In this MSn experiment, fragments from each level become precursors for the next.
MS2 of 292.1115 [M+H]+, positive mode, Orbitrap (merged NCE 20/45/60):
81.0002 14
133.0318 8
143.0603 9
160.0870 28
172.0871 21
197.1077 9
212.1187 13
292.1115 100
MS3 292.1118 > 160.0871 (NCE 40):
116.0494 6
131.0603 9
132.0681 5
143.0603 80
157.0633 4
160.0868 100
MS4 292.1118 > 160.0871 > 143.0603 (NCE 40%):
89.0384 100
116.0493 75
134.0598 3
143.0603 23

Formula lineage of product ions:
C14H18N3O2S+ -(C5H8O2S)-> C9H10N3+ -(H3N)-> C9H7N2+
1. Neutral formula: C14H17N3O2S
2. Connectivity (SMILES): Cc1ccc2ncnc(NCC3(S(C)(=O)=O)CC3)c2c1
